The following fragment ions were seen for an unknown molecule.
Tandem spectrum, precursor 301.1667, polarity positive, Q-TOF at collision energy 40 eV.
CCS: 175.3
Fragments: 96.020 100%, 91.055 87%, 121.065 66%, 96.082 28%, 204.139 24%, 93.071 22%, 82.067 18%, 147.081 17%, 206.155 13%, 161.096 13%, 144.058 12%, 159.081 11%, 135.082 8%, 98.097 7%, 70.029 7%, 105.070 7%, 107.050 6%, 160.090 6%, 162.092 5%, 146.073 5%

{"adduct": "[M+H]+", "neutral_mass": "300.1586", "precursor_ion": "C16H21N4O2+", "formula": "C16H20N4O2", "rdbe": "9", "smiles": "C1CN(C(=O)c2c[nH]nn2)CCC1Cc1ccccc1OC"}
